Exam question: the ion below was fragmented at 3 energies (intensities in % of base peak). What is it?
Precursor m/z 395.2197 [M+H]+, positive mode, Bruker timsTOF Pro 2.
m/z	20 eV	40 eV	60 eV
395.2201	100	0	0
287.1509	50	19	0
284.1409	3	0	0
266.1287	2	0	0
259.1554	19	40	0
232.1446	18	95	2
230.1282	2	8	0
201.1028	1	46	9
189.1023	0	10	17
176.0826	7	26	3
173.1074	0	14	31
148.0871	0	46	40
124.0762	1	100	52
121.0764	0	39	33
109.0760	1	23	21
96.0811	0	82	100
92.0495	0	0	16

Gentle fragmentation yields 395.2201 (C21H27N6O2+) as the main ion, while stronger fragmentation makes 96.0811 (C6H10N+) the main ion.
1. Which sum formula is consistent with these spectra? C21H26N6O2
2. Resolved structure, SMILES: Cc1ccc(NC(=O)C2CCN(Cc3cc(-c4cnn(C)c4C)no3)CC2)nc1
